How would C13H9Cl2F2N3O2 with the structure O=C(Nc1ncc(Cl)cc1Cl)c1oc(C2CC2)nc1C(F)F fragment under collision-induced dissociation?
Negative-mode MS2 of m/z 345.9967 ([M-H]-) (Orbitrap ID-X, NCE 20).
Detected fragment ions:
[
- 138.036 (116) C7H5FNO-
- 158.042 (718)
- 186.946 (713) C6HCl2N2O-
- 202.031 (32)
- 345.996 (1000) C13H8Cl2F2N3O2-
]
